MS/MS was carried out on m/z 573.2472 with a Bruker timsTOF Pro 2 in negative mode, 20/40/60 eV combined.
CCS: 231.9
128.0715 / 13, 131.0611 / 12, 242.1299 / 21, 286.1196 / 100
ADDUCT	[2M-H]-
NEUTRAL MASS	287.1270
FORMULA	C15H17N3O3
RDBE	9
SMILES	CC1CN(C(=O)Cn2ncc3ccccc32)CC1C(=O)O
